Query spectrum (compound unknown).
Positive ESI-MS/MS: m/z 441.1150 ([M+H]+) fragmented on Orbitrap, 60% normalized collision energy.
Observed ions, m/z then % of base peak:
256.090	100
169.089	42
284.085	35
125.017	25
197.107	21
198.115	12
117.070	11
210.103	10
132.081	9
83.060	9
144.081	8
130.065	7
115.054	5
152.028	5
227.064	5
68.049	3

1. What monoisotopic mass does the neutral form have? 440.1074
2. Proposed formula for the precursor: C22H22ClN4O2S+
3. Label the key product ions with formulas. 284.085 C15H14N3OS+, 256.090 C14H14N3S+, 125.017 C5H5N2S+
4. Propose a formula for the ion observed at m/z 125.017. C5H5N2S+
5. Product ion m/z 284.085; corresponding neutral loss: C7H8ClNO
6. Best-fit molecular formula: C22H21ClN4O2S
7. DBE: 14
8. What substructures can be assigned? amide; methoxy; aniline nitrogen; thioether; benzene ring; pyrimidine; aryl chloride
9. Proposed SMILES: COc1ccc(Cl)cc1NC(=O)CSc1nccc(N2CCc3ccccc3C2)n1
